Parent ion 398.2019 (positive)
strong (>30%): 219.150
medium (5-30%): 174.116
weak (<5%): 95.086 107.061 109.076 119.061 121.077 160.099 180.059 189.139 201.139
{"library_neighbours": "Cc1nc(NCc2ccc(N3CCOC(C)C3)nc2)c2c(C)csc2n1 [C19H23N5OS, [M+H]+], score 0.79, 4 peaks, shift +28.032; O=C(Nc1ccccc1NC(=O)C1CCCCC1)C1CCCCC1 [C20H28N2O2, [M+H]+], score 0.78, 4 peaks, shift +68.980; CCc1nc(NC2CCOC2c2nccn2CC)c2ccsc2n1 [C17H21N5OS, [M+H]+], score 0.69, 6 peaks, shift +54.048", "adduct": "[M+H]+", "formula": "C21H27N5OS", "fragments": "219.150 C13H19N2O+; 174.116 C11H14N2+; 107.061 C6H7N2+", "smiles": "CCc1cc2c(NCc3ccc(N4CCCCC4CCO)nc3)ncnc2s1", "instrument": "Bruker timsTOF Pro 2", "collision_energy": "40 eV", "ccs": "205.3"}
